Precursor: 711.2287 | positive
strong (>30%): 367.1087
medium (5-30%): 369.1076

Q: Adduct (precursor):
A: [2M+Na]+
Q: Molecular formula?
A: C18H20N2O3S
Q: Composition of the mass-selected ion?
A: C36H40N4NaO6S2+
Q: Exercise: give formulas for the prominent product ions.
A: 367.1087 C18H20N2NaO3S+
Q: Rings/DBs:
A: 10
Q: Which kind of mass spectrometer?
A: Bruker timsTOF Pro 2
Q: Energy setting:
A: 40 eV
Q: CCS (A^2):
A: 241.3
